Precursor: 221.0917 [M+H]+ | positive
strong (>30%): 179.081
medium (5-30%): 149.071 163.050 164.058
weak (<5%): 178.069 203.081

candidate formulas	C9H14F2N2S (-0.7 ppm), C11H12N2O3 (-1.7 ppm), C6H13ClN6O (+2.2 ppm), C6H12F4N2O2 (+4.2 ppm)
formula	C11H12N2O3
fragments	179.081 C9H11N2O2+; 164.058 C8H8N2O2+; 149.071 C8H9N2O+
groups	carboxylic acid, lactam, aniline nitrogen, benzene ring
smiles	CN1CCC(=O)Nc2cc(C(=O)O)ccc21
instrument	Orbitrap ID-X
collision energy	30% (normalized)
